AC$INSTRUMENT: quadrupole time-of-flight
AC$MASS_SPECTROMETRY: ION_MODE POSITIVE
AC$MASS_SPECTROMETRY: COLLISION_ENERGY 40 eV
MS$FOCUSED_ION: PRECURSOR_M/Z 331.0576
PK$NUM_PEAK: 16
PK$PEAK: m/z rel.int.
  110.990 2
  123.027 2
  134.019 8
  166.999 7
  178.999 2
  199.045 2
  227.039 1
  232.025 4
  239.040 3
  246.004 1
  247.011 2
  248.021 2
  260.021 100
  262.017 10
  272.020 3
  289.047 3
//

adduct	[M+H]+
neutral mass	330.0497
precursor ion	C16H15N2O2S2+
formula	C16H14N2O2S2
smiles	CC(=O)N1CCc2sc(-c3csc(-c4ccco4)n3)cc2C1
